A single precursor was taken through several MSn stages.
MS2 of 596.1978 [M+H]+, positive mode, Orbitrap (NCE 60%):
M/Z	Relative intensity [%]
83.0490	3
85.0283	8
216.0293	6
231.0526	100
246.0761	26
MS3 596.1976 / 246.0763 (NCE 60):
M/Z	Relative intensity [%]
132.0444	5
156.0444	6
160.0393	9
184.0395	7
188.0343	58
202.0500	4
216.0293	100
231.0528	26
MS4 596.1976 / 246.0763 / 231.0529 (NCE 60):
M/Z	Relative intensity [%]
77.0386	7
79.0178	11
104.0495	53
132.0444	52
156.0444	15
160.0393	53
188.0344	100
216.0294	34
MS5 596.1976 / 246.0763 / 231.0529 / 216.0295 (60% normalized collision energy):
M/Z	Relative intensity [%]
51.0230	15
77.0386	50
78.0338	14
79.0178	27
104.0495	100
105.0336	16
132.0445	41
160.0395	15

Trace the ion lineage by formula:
C27H34NO14+, minus C14H22O10 gives C13H12NO4+, minus CH3 gives C12H9NO4+, minus CH3 gives C11H6NO4+
1. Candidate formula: C27H33NO14
2. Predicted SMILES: COc1c2ccoc2nc2c(OC)c(OC3OC(C)C(O)C(OC4OC(CO)C(O)C(O)C4O)C3OC(C)=O)ccc12
3. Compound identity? Haplosidine
4. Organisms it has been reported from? Haplophyllum acutifolium
